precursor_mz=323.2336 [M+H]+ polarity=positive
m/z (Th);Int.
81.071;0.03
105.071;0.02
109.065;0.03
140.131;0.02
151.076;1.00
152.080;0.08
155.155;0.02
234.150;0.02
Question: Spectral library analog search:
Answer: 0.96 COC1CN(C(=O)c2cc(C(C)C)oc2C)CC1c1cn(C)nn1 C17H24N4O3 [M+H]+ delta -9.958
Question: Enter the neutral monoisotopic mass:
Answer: 322.2256
Question: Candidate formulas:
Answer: C11H30N8OS (0.0 ppm), C15H31FN2O4 (-1.4 ppm), C18H30N2O3 (+2.1 ppm), C11H27FN8O2 (+6.9 ppm), C15H34N2O3S (-8.3 ppm); 15 CHNOPSFCl formulas within 10 ppm
Question: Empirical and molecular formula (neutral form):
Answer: C18H30N2O3
Question: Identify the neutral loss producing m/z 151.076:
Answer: C9H20N2O
Question: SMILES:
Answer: Cc1oc(C(C)C)cc1C(=O)N1CCN(CC(C)(C)O)CC1C
Question: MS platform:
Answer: Bruker timsTOF Pro 2
Question: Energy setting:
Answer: 40 eV
Question: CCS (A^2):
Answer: 187.4
